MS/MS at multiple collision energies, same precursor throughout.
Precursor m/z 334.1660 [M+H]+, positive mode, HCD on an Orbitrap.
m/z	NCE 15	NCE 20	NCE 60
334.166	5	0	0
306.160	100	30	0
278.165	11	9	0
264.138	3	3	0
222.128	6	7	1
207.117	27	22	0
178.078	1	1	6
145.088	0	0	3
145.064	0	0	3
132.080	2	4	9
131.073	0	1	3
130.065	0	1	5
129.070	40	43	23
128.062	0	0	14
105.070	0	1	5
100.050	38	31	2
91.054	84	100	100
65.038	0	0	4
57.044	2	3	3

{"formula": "C19H19N5O", "smiles": "c1ccc2c(c1)C(Cc1ccccc1)N(C(=O)Cn1cnnn1)CC2"}
